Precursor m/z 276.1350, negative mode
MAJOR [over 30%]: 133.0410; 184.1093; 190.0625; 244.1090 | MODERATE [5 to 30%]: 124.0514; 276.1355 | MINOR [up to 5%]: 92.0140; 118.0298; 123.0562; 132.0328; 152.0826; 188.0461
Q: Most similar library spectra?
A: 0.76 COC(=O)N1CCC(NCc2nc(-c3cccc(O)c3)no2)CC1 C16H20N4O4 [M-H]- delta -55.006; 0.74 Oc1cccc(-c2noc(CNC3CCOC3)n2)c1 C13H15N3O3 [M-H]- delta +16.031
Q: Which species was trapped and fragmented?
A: [M-H]-
Q: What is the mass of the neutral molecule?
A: 277.1426
Q: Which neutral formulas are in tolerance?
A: C12H21F2N3S (-0.5 ppm), C14H19N3O3 (-1.3 ppm), C13H24ClNO3 (-7.9 ppm); 11 CHNOPSFCl formulas within 10 ppm
Q: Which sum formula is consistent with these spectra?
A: C14H19N3O3
Q: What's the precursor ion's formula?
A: C14H18N3O3-
Q: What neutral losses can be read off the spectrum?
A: CH4O (methanol) to 244.1090
Q: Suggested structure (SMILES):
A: CCC(COC)NCc1nc(-c2cccc(O)c2)no1
Q: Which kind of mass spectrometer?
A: Bruker timsTOF Pro 2
Q: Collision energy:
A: stepped 20/40/60 eV
Q: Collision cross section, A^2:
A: 173.2
